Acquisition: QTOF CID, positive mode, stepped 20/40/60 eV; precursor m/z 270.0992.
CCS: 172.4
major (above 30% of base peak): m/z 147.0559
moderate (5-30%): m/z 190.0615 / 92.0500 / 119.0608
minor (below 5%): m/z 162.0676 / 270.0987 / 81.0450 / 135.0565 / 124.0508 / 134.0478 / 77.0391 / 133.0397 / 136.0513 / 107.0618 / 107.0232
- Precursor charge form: [M+H]+
- If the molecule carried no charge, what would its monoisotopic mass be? 269.0913
- What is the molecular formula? C13H11N5O2
- IHD? 11
- Functional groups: amide, benzene ring, imidazole
- Translate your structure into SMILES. O=C(NCc1ccc2[nH]c(=O)[nH]c2c1)c1cnccn1
